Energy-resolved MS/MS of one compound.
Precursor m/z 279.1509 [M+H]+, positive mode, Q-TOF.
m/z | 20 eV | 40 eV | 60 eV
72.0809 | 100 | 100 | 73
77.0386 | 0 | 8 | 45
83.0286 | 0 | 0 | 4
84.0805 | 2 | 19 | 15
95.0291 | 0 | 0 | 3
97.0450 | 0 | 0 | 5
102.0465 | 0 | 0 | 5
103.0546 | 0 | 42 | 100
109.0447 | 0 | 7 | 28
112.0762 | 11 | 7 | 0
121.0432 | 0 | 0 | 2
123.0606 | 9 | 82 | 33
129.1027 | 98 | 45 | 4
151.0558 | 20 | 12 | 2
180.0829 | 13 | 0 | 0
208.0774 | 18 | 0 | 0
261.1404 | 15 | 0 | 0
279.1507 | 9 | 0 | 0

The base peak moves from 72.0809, C4H10N+, at the lowest energy to 103.0546, C8H7+, at the highest.
- Which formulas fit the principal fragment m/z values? 261.1404 C15H18FN2O+, 208.0774 C11H11FNO2+, 180.0829 C10H11FNO+, 151.0558 C9H8FO+, 129.1027 C6H13N2O+, 123.0606 C8H8F+, 112.0762 C6H10NO+, 109.0447 C7H6F+
- MolecularFormula: C15H19FN2O2
- Structure, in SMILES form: C1CCCN1C(=O)CNC(=O)CCc1cccc(F)c1
